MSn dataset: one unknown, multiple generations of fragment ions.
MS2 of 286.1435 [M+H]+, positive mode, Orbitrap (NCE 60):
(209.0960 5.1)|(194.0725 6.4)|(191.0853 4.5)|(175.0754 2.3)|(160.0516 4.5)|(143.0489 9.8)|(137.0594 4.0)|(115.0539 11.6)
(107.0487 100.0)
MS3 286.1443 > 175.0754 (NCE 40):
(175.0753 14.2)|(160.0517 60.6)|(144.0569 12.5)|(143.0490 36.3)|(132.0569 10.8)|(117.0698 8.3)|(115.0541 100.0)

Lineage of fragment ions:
C17H20NO3+ -(C6H9NO)-> C11H11O2+
{"formula": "C17H19NO3", "class": "Isoquinolines and derivatives", "smiles": "COc1cc2c(cc1O)C(Cc1ccc(O)cc1)NCC2", "name": "Coclaurine"}
